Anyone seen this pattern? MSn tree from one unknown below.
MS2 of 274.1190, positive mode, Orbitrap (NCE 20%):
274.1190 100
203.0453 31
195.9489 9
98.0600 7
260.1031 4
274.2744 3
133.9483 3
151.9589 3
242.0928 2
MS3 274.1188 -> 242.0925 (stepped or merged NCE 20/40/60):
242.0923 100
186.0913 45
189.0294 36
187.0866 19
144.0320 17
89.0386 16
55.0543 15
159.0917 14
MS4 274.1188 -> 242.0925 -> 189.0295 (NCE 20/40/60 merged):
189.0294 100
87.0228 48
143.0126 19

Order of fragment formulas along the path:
C14H16N3O3+ -(CH4O)-> C13H12N3O2+
1. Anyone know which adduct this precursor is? [M+H]+
2. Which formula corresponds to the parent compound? C14H15N3O3
3. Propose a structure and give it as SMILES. COC(=O)c1n[nH]c2ccc(C(=O)N3CCCC3)cc12
